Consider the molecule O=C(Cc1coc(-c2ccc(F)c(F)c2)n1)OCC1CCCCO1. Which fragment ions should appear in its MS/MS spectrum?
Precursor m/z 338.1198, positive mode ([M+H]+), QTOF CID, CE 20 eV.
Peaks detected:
large [30-100%] at m/z 99.081 [C6H11O+] 338.120 [C17H18F2NO4+] 81.070 [C6H9+].
medium [5-30%] at m/z 222.037 [C11H6F2NO2+] 240.047 [C11H8F2NO3+] 194.042 [C10H6F2NO+].
small [0-5%] at m/z 79.054 [C6H7+].
